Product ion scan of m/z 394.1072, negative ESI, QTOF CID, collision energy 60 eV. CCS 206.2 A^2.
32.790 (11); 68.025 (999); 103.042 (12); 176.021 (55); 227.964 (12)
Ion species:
[M-H]-
Formula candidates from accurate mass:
C20H18ClN5O2 (-1.1 ppm), C14H22FN3O7S (-4.5 ppm), C11H22F4N5O2PS (-5.9 ppm), C15H18ClN7O4 (+9.1 ppm); 153 CHNOPSFCl formulas within 10 ppm
State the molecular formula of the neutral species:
C20H18ClN5O2
Compound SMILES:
O=C(NC1CCN(c2cccc(Cl)c2)C1=O)c1ccccc1Cn1cncn1
